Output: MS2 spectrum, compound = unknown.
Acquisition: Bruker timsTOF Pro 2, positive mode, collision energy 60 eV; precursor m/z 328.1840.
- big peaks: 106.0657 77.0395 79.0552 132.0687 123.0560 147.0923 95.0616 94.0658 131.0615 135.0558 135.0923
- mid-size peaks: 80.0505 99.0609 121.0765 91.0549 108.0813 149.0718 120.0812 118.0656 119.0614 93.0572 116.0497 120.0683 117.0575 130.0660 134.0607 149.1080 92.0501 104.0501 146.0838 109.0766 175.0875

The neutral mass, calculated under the [M+H]+ assumption, is 328.1840 - 1.0073 = 327.1767 Da.
Of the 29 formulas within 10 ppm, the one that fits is C16H23F2N3O2 (+2.7 ppm, RDBE 6).
Candidate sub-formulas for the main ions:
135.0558 C7H7N2O+, loss of C9H17F2NO
132.0687 C8H8N2+, loss of C8H16F2NO2
121.0765 C7H9N2+, loss of C9H15F2NO2
106.0657 C7H8N+, loss of C9H16F2N2O2
99.0609 C6H8F+, loss of C10H16FN3O2
The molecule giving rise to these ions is c1(C2CCOCC2)nn(C)cc1C(=O)NCC1CCC(F)(F)C1 (C16H23F2N3O2).
Any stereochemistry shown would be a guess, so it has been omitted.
